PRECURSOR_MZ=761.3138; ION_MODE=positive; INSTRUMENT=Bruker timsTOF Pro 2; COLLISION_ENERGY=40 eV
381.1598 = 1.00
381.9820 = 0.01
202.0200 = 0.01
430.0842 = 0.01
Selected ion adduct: [2M+H]+. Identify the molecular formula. C17H24N4O4S.
